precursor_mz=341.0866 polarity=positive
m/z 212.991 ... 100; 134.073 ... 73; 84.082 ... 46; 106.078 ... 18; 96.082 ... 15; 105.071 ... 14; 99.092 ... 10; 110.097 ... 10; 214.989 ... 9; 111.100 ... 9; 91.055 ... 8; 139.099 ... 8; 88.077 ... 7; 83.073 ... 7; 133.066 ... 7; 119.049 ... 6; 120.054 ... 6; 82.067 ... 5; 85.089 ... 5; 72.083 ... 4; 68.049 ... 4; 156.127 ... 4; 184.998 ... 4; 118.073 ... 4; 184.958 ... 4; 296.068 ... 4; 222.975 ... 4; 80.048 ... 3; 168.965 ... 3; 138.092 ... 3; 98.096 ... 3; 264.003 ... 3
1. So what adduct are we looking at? [M+H]+
2. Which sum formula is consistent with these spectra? C15H21BrN2O2
3. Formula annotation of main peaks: 212.991 C9H10BrO+, 134.073 C9H10O+, 110.097 C7H12N+, 106.078 C8H10+, 105.071 C8H9+, 99.092 C5H11N2+, 96.082 C6H10N+, 84.082 C5H10N+
4. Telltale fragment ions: 84.082 = tetrahydropyridinium (piperidine type)
5. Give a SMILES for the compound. Cc1ccc(OC(C)C(=O)N2CCCC(N)C2)c(Br)c1
6. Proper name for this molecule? 1-(3-aminopiperidin-1-yl)-2-(2-bromo-4-methylphenoxy)propan-1-one
7. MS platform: Bruker timsTOF Pro 2
8. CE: 40 eV
9. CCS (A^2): 169.8
